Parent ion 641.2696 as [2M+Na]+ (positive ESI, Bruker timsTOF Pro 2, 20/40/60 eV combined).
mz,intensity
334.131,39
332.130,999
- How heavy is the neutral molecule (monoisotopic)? 309.1399
- Which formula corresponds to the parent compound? C16H23NO3S
